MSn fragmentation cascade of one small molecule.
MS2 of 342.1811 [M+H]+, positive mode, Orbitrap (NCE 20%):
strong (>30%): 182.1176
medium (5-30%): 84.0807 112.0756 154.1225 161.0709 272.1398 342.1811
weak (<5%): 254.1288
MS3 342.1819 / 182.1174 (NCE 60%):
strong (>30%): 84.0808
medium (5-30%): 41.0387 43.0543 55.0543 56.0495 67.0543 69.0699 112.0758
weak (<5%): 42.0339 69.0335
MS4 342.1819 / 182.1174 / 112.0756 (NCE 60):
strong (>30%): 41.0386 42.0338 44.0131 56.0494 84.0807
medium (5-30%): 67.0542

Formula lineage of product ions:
C19H24N3O3+, minus C9H8N2O gives C10H16NO2+, minus C4H6O gives C6H10NO+
FORMULA: C19H23N3O3
SMILES: CCCC(=O)N1CCCC(C(=O)Nc2cccc3c(=O)[nH]ccc23)C1
